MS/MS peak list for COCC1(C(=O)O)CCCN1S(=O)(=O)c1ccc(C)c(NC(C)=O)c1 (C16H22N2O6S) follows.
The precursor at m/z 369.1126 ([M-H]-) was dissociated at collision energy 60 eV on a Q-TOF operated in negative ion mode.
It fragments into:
**Big peaks (>30%)** 105.0588 [C7H7N-] 106.0666 [C7H8N-] 147.0693 [C9H9NO-] 148.0766 [C9H10NO-]
**Mid-size peaks (5-30%)** 104.0510 [C7H6N-] 132.0464 [C8H6NO-]
**Small peaks (<5%)** 129.0569 [C6H9O3-]
Ion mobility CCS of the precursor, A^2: 180.0
